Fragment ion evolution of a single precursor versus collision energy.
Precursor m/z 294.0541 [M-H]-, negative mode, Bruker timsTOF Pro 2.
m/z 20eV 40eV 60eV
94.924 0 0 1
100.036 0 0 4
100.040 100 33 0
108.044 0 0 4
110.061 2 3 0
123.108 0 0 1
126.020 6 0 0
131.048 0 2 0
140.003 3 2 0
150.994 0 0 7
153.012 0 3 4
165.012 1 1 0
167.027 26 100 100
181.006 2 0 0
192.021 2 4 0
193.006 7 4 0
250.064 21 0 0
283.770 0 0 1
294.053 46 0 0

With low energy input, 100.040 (C4H6NO2-) is the prominent product ion; with high energy input, 167.027 (C9H8ClO-) is.
Major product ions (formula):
250.064 C13H13ClNO2-, 167.027 C9H8ClO-, 100.040 C4H6NO2-
Formula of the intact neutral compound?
C14H14ClNO4
Canonical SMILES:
O=C(NC1(C(=O)O)CC1)C1COc2ccc(Cl)cc2C1
So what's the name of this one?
1-(6-chloro-3,4-dihydro-2H-1-benzopyran-3-amido)cyclopropane-1-carboxylic acid
